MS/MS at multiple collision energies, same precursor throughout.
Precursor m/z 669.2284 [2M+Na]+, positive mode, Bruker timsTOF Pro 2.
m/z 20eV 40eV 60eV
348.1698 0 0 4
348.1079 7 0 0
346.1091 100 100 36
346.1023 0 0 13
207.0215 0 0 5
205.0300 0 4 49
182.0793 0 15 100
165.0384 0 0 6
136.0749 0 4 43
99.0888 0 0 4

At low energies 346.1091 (C16H21NNaO4S+) dominates the spectrum; 182.0793 (C7H13NNaO3+) does so at high energies.
{"fragments": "346.1091 C16H21NNaO4S+, 182.0793 C7H13NNaO3+, 136.0749 C8H10NO+", "formula": "C16H21NO4S", "smiles": "Cc1ccsc1C1CC1C(=O)N(CC(=O)O)C1CCOCC1"}
